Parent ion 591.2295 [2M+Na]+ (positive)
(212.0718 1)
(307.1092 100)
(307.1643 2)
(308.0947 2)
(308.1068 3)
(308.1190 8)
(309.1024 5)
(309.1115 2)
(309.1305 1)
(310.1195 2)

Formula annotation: C13H20N2O3S. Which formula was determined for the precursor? C26H40N4NaO6S2+. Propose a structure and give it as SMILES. COCC(=O)NC(C(=O)NCc1ccsc1)C(C)C. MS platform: Bruker timsTOF Pro 2. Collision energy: 40 eV. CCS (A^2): 245.2.
